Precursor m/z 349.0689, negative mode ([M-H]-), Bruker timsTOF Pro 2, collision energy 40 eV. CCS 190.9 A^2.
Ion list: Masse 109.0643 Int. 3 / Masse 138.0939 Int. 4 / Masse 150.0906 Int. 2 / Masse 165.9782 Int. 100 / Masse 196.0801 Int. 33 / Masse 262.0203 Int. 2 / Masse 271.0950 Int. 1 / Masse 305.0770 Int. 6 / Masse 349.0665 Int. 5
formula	C16H18N2O3S2
fragments	305.0770 C15H17N2OS2-, 165.9782 C7H4NS2-, 138.0939 C8H12NO-
neutral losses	CO2 (carbon dioxide) to 305.0770
smiles	O=C(O)CCC1CCCN(C(=O)c2cnc(-c3ccsc3)s2)C1
